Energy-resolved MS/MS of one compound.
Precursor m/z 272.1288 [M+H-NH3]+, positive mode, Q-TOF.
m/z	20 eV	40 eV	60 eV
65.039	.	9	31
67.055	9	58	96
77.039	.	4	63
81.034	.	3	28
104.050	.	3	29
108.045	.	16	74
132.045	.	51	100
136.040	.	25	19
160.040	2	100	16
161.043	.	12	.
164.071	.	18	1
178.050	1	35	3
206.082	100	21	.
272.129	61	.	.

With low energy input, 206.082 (C11H12NO3+) is the prominent product ion; with high energy input, 132.045 (C8H6NO+) is.
1. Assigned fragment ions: 206.082 C11H12NO3+, 178.050 C9H8NO3+, 164.071 C9H10NO2+, 160.040 C9H6NO2+, 136.040 C7H6NO2+, 132.045 C8H6NO+, 108.045 C6H6NO+, 104.050 C7H6N+
2. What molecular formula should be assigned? C16H20N2O3
3. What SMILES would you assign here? CCOc1ccc(NC(=O)CC2C=CCC2)c(C(N)=O)c1
4. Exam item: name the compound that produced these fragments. 2-[2-(cyclopent-2-en-1-yl)acetamido]-5-ethoxybenzamide
